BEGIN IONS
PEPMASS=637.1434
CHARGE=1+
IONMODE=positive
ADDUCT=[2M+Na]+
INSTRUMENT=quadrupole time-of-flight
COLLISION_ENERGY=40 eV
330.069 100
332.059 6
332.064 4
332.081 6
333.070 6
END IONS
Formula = C16H15ClFNO2
